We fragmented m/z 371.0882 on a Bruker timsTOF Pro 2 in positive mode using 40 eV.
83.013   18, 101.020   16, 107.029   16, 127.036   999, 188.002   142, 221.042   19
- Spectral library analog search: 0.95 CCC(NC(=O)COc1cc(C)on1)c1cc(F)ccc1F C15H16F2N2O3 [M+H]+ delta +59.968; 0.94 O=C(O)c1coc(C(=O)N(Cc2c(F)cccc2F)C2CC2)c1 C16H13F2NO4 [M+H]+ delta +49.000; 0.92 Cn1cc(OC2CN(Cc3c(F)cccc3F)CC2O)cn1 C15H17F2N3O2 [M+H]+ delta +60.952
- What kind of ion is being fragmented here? [M+H]+
- neutral_monoisotopic_mass: 370.0799
- Anyone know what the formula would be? C16H16F2N2O4S
- Anyone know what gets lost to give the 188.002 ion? C10H11F2N
- Double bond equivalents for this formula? 9
- Molecule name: N-cyclopropyl-N-[(2,4-difluorophenyl)methyl]-5-(methylsulfamoyl)furan-3-carboxamide
- Annotation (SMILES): CNS(=O)(=O)c1cc(C(=O)N(Cc2ccc(F)cc2F)C2CC2)co1
